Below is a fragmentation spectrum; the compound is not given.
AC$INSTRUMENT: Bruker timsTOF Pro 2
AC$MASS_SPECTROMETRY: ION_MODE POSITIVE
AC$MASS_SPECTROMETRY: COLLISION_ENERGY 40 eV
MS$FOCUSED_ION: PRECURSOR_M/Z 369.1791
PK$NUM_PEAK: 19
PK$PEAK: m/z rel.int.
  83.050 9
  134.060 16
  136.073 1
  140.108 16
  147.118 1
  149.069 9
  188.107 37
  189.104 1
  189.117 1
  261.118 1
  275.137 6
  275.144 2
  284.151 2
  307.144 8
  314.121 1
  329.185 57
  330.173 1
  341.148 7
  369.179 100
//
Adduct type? [M+Na]+
Formula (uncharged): C19H26N2O4
What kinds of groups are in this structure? amide; methoxy; benzene ring; pyrrolidine
Deduced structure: O(c1ccc(C(=O)N2CCCC2(COC)C(=O)NC)cc1)C1CCC1
